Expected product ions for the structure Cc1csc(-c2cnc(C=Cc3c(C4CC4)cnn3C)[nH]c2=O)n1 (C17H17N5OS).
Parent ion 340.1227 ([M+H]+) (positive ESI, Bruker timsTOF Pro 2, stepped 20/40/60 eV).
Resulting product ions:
abundant: [139.0335, 340.1232 [C17H18N5OS+]]
less abundant: [112.0226, 147.0927 [C9H11N2+], 167.0283]
low abundance: [124.0223, 132.0692 [C8H8N2+], 133.0767 [C8H9N2+], 194.0388 [C8H8N3OS+], 245.0612]
Collision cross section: 187.3
